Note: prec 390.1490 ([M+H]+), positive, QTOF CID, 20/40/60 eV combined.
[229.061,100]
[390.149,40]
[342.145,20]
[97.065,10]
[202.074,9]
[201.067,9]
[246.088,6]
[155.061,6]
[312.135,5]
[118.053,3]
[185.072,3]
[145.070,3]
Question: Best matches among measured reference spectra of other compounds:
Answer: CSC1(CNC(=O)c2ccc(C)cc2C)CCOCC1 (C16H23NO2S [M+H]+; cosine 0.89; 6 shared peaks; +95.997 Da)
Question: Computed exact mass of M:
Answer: 389.1409
Question: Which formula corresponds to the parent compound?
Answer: C19H23N3O4S
Question: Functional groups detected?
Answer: carboxylic acid; amide; thioether; benzene ring; pyrazole
Question: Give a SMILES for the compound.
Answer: CSC1(CNC(=O)c2ccc(-n3ncc(C(=O)O)c3C)cc2)CCOCC1
